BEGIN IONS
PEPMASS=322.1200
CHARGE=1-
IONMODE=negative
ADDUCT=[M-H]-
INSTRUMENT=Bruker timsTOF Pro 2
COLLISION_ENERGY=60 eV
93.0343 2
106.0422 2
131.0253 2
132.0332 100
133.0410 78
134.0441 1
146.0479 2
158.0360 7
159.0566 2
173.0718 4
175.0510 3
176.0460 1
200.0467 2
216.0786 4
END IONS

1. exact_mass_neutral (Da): 323.1270
2. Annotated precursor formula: C18H16N3O3-
3. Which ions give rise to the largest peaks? 158.0360 C8H4N3O-; 133.0410 C7H5N2O-; 132.0332 C7H4N2O-
4. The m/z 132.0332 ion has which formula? C7H4N2O-
5. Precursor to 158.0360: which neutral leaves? C10H12O2
6. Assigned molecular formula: C18H17N3O3
7. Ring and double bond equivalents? 12
8. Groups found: amide; benzene ring; imidazole
9. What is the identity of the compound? 5-(3-methyl-2,3,4,5-tetrahydro-1,4-benzoxazepine-4-carbonyl)-2,3-dihydro-1H-1,3-benzodiazol-2-one
10. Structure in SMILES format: CC1COc2ccccc2CN1C(=O)c1ccc2[nH]c(=O)[nH]c2c1
